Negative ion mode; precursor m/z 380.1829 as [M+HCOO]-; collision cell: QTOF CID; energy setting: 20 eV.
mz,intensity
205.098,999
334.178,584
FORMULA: C17H25N3O4
SMILES: c12ccccc1OCCC2NC(=O)CNC(=O)NC(CC)COC
